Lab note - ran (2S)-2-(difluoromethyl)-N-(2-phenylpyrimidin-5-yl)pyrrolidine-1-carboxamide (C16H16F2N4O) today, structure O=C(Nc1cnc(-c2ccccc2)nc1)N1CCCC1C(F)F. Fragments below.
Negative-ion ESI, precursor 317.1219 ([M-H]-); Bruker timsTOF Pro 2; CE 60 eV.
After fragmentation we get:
78.035 52 C5H4N-
90.035 4
94.029 4 C5H4NO-
98.040 19 C5H5FN-
100.056 18 C5H7FN-
141.044 9
141.048 3
143.061 63
155.061 61 C10H7N2-
168.056 19 C10H6N3-
170.072 100 C10H8N3-
194.072 62
194.081 13
195.067 42 C11H7N4-
196.051 25 C11H6N3O-
218.073 12
220.089 47
232.086 8
234.103 6
249.082 4
Collision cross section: 175.6
